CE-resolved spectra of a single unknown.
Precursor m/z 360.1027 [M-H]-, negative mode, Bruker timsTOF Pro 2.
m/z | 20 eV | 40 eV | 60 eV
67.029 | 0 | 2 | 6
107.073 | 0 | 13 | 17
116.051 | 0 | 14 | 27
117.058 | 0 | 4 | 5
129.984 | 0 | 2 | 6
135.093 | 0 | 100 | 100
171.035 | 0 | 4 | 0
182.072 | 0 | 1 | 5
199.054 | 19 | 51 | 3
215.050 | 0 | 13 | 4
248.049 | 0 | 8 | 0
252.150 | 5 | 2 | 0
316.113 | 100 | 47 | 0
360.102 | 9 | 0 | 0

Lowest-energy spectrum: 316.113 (C16H18N3O2S-) on top. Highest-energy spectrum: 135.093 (C8H11N2-) on top.
Formula	C17H19N3O4S
Smiles	O=C(O)c1cccc2c1N(S(=O)(=O)c1cnn(C3CCCC3)c1)CC2
